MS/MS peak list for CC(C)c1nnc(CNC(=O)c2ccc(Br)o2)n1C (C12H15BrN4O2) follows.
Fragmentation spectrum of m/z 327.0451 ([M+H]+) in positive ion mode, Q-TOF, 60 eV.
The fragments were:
strong (>30%): 116.9342 172.9241
medium (5-30%): 84.0811 94.0658 110.0716 111.0796 122.0718 124.0883 126.1035 138.1031 144.9291
weak (<5%): 95.0738
